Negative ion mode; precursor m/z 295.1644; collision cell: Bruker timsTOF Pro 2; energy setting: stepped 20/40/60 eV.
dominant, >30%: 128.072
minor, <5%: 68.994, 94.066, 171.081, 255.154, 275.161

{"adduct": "[M-H]-", "candidate_formulas": "C13H23F3N2O2 (+1.7 ppm), C13H26F2N2OS (-5.8 ppm), C8H24N8O2S (-8.8 ppm); 19 CHNOPSFCl formulas within 10 ppm", "formula": "C13H23F3N2O2", "rdbe": "2", "smiles": "N(C(=O)NC(CO)C(C)C)C(C1CCCC1)C(F)(F)F", "name": "1-(1-cyclopentyl-2,2,2-trifluoroethyl)-3-[(2S)-1-hydroxy-3-methylbutan-2-yl]urea"}
